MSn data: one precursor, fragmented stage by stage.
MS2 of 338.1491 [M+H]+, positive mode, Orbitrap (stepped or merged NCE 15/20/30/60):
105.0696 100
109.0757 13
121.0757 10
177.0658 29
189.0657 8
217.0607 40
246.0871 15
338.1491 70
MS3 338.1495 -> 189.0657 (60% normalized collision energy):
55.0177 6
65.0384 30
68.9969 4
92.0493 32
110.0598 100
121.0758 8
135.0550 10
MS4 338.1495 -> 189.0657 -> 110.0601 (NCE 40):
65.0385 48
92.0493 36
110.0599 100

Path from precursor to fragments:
C19H20N3O3+ -(C9H11NO)-> C10H9N2O2+
Molecular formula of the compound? C19H19N3O3. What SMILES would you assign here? Cc1ccc(CNC(=O)COc2cc(=O)n3cccc(C)c3n2)cc1.
